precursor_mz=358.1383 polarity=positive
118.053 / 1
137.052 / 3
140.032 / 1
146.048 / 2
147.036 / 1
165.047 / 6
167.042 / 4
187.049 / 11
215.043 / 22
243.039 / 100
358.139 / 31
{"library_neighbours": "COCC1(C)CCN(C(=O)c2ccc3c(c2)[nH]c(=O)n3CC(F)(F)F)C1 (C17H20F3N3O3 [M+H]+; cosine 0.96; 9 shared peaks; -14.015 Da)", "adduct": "[M+H]+", "candidate_formulas": "C16H18F3N3O3 (+2.8 ppm), C10H20F5N3O5 (-3.6 ppm), C13H22F3N3O3S (-6.6 ppm); 75 CHNOPSFCl formulas within 10 ppm", "formula": "C16H18F3N3O3", "groups": "amide; benzene ring; imidazole; trifluoromethyl", "smiles": "CN(CC1CCCO1)C(=O)c1ccc2c(c1)[nH]c(=O)n2CC(F)(F)F", "name": "N-methyl-2-oxo-N-[(oxolan-2-yl)methyl]-1-(2,2,2-trifluoroethyl)-2,3-dihydro-1H-1,3-benzodiazole-5-carboxamide", "instrument": "Bruker timsTOF Pro 2", "collision_energy": "stepped 20/40/60 eV", "ccs": "182.4"}
